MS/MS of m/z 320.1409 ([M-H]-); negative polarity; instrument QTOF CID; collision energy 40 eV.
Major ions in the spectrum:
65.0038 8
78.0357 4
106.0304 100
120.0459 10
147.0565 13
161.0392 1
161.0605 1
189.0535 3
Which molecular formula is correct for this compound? C19H19N3O2
SMILES: Cc1cc(C(=O)NCc2ccc3c(c2)CCC3)c2c(C)noc2n1
